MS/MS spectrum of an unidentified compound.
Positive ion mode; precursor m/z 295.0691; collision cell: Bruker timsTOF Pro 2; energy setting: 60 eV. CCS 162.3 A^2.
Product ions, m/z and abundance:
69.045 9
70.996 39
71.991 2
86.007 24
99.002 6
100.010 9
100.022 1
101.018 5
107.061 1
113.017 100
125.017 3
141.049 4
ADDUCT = [M+H]+
FORMULA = C12H14N4OS2
SMILES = CC(=O)Nc1nc(CSc2nccn2C2CC2)cs1
NAME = N-(4-{[(1-cyclopropyl-1H-imidazol-2-yl)sulfanyl]methyl}-1,3-thiazol-2-yl)acetamide
